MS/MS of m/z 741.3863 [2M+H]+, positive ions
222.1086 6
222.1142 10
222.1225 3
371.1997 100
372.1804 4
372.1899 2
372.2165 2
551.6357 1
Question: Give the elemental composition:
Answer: C21H26N2O4
Question: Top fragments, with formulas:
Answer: 222.1142 C12H16NO3+
Question: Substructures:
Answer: amide, alcohol, methoxy, secondary amine, benzene ring
Question: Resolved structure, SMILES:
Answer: c1cccc2c1CC(O)C2NCc1ccc(OCC(=O)NCC)c(OC)c1
Question: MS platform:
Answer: Bruker timsTOF Pro 2
Question: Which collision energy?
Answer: 20 eV
Question: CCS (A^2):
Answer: 267.9
